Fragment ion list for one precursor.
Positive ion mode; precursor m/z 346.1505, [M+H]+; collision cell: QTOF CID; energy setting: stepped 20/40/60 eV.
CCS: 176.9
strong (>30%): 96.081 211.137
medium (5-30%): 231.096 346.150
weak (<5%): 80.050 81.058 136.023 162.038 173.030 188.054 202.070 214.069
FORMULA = C17H20FN5S
SMILES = FCCn1ncnc1CN1CCCCC1c1nc2ccccc2s1
